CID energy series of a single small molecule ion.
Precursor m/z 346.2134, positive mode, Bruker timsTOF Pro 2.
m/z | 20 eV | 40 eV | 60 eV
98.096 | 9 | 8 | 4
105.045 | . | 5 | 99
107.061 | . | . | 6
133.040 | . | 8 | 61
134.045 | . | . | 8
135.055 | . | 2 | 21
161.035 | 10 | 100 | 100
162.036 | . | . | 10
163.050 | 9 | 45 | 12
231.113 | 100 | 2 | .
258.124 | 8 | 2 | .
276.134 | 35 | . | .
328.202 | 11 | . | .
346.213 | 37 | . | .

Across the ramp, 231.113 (C13H15N2O2+) is the base peak at the low end and 161.035 (C8H5N2O2+) at the high end.
1. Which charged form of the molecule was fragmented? [M+H]+
2. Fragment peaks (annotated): 328.202 C19H26N3O2+; 276.134 C14H18N3O3+; 231.113 C13H15N2O2+; 163.050 C8H7N2O2+; 161.035 C8H5N2O2+; 135.055 C7H7N2O+; 133.040 C7H5N2O+; 105.045 C6H5N2+
3. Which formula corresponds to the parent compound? C19H27N3O3
4. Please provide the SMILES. CN(CC1CC(O)C1)C(=O)c1cccc2[nH]c(=O)n(CC(C)(C)C)c12
